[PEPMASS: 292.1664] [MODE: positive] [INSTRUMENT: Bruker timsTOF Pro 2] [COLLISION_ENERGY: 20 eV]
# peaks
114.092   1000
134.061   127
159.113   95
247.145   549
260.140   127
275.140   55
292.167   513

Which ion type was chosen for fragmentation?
[M+H]+
Which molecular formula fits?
C15H21N3O3
Notes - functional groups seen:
amide, methoxy, pyridine, pyrrolidine
In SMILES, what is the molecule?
COCC1(C(N)=O)CCCN1C(=O)Cc1ccc(C)nc1
